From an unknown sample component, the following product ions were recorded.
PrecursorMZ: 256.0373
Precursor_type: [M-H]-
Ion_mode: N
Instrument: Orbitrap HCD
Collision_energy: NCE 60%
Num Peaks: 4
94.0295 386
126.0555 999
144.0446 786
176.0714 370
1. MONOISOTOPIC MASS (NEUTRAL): 257.0455
2. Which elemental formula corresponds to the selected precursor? C11H11ClNO4-
3. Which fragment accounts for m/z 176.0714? C10H10NO2-
4. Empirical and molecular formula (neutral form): C11H12ClNO4
5. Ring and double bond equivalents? 6
6. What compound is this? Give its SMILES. COC(C)C(=O)Nc1ccc(Cl)c(C(=O)O)c1
